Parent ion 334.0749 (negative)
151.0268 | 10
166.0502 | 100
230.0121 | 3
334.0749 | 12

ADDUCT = [M-H]-
FORMULA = C16H17NO5S
SMILES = COc1ccc(C(=O)O)cc1NS(=O)(=O)CCc1ccccc1
INSTRUMENT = Orbitrap ID-X
COLLISION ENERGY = NCE 20
